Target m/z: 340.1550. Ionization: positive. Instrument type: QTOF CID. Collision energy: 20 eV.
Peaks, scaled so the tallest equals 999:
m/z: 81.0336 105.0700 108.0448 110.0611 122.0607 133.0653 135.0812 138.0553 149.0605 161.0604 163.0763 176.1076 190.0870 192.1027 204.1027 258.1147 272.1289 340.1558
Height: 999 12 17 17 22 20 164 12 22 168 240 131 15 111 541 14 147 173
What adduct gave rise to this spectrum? [M+H]+
Formula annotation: C20H21NO4
What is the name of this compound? 2-(2,3-dimethylphenoxy)-N,N-bis[(furan-2-yl)methyl]acetamide
Tentative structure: Cc1cccc(OCC(=O)N(Cc2ccco2)Cc2ccco2)c1C
